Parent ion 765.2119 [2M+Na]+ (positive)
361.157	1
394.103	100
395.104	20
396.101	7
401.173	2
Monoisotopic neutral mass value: 371.1115. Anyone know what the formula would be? C16H19F2N3O3S. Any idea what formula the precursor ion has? C32H38F4N6NaO6S2+. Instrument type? Bruker timsTOF Pro 2. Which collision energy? 20 eV. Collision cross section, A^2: 258.6.
